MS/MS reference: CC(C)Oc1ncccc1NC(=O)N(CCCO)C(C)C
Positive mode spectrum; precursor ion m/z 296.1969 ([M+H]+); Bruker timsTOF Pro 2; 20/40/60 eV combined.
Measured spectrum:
S >30% | 118.123,137.035,144.102
M 5-30% | 74.024,91.030,102.055,111.056,119.024
CCS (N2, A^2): 170.9
